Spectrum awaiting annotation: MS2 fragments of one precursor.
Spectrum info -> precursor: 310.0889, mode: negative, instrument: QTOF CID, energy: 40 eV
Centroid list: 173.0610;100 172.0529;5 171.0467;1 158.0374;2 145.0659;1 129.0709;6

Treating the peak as [M-H]- leaves a neutral of 310.0889 + 1.0073 = 311.0962 Da.
Formula: C18H14FNO3, +1.3 ppm, RDBE 12 (one of 48 candidates at 10 ppm).
Which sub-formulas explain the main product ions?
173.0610 C11H9O2-, loss of C7H4FNO
172.0529 C11H8O2-, loss of C7H5FNO
129.0709 C10H9-, loss of C8H4FNO3
Structure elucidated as Cc1ccc2c(=O)cc(C(=O)Nc3ccc(F)cc3)oc2c1C; its formula is C18H14FNO3.
